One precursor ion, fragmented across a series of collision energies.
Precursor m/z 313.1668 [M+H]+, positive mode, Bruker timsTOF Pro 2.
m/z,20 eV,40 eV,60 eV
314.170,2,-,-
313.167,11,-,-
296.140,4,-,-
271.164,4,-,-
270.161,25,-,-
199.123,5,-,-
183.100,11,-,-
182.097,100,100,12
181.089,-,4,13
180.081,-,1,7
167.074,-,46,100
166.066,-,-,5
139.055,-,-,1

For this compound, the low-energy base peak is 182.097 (C13H12N+) and the high-energy base peak is 167.074 (C12H9N+).
{"formula": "C17H20N4O2", "smiles": "O=C(NC(c1cccc(C)c1)c1ccccn1)C(C)NC(N)=O", "name": "(2S)-2-(carbamoylamino)-N-[(3-methylphenyl)(pyridin-2-yl)methyl]propanamide"}
